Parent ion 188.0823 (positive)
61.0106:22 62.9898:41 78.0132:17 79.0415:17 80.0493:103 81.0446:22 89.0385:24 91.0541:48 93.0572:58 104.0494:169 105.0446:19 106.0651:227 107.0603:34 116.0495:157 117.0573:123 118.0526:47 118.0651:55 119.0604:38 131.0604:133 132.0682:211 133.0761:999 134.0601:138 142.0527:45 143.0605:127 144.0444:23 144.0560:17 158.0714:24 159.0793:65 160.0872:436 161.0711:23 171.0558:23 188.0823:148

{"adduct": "[M+H]+", "neutral_mass": "187.0746", "candidate_formulas": "C10H9N3O (+2.5 ppm), C7H10FN3O2 (-3.6 ppm)", "formula": "C10H9N3O", "fragments": "160.0872 C9H10N3+, 159.0793 C9H9N3+, 143.0605 C9H7N2+, 142.0527 C9H6N2+, 80.0493 C5H6N+", "class": "Organoheterocyclic compounds > Pyridines and derivatives > Bipyridines and oligopyridines", "smiles": "Nc1cc(-c2ccncc2)c[nH]c1=O", "name": "amrinone", "instrument": "Orbitrap ID-X", "collision_energy": "NCE 60%"}
